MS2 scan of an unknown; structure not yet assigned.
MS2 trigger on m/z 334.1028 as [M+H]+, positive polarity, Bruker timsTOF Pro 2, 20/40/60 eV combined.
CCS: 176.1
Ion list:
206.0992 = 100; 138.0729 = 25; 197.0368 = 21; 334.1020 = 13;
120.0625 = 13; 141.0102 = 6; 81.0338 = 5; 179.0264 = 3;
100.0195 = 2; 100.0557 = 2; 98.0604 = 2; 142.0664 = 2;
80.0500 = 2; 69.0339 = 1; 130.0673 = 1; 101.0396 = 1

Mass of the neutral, [M+H]+ basis: 334.1028 - 1.0073 = 333.0955 Da
73 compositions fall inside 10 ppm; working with C15H18ClF2NO3 (+3.6 ppm; RDBE 6).
With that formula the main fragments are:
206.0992 C9H14F2NO2+, loss of C6H5ClO
197.0368 C10H10ClO2+, loss of C5H9F2NO
141.0102 C7H6ClO+, loss of C8H13F2NO2
138.0729 C5H10F2NO+, loss of C10H9ClO2
120.0625 C5H8F2N+, loss of C10H11ClO3
Fragment-to-structure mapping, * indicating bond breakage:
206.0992 *CCCC(=O)N1CC(F)(F)CC1CO
197.0368 *C(=O)CCCOc1ccc(Cl)cc1
141.0102 *COc1ccc(Cl)cc1
138.0729 *N1CC(F)(F)CC1CO
With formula C15H18ClF2NO3, the structure that explains the spectrum is O=C(CCCOc1ccc(Cl)cc1)N1CC(F)(F)CC1CO.
